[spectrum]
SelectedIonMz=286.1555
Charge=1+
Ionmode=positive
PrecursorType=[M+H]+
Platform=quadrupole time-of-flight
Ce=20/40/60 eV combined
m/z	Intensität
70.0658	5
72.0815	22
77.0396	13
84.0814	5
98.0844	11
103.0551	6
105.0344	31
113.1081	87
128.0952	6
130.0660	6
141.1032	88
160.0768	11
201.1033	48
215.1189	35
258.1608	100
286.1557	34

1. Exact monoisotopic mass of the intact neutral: 285.1477
2. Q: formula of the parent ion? C16H20N3O2+
3. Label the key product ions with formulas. 258.1608 C15H20N3O+; 141.1032 C7H13N2O+; 113.1081 C6H13N2+
4. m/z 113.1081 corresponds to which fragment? C6H13N2+
5. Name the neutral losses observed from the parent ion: CO (carbon monoxide) to 258.1608
6. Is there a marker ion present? 77.0396 = phenyl
7. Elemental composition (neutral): C16H19N3O2
8. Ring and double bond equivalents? 9
9. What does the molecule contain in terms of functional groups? lactam; tertiary amine; benzene ring; piperazine
10. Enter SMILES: CC1CN(Cc2cc(-c3ccccc3)on2)CC(=O)N1C
